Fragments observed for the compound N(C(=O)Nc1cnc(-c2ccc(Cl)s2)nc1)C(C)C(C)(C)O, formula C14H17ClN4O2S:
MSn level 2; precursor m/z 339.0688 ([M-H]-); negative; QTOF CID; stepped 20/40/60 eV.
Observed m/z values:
strong (>30%): 209.990 [C8H5ClN3S-]
medium (5-30%): 105.976 147.002 174.013 [C8H4N3S-]
Ion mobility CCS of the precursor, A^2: 191.7
